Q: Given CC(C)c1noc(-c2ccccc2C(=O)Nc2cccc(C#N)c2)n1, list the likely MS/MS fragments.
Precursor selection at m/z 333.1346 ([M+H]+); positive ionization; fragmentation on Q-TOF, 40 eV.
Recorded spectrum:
173.035   1.00 C9H5N2O2+
130.030   0.48 C8H4NO+
102.035   0.08 C7H4N+
90.035   0.06 C6H4N+
117.045   0.06 C7H5N2+
145.040   0.04 C8H5N2O+
